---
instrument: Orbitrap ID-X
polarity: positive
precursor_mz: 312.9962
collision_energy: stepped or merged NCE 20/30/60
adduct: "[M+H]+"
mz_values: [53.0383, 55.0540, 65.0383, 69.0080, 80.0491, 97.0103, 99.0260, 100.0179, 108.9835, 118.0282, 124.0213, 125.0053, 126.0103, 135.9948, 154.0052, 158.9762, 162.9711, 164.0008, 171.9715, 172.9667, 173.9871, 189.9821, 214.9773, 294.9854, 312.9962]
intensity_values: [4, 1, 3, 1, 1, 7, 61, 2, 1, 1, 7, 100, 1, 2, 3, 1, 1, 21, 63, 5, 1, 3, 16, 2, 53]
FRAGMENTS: 171.9715 C7H4Cl2N+; 125.0053 C6H5OS+; 99.0260 C5H7S+
FORMULA: C13H10Cl2N2OS
SMILES: c1(C(=O)NN=Cc2c(Cl)cccc2Cl)sccc1C
